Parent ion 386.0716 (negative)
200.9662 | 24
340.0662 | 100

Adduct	[M+HCOO]-
Neutral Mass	341.0739
Formula	C14H20BrN3O2
Precursor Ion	C15H21BrN3O4-
Fragments	340.0662 C14H19BrN3O2-; 200.9662 C6H6BrN2O-
Neutral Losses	CH2O2 (formic acid from the adduct) to 340.0662
Name	1-(5-bromo-1-methyl-2-oxo-1,2-dihydropyridin-4-yl)-3-{[1-(propan-2-yl)cyclopropyl]methyl}urea
Smiles	CC(C)C1(CNC(=O)Nc2cc(=O)n(C)cc2Br)CC1
Instrument	Orbitrap ID-X
Collision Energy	NCE 15
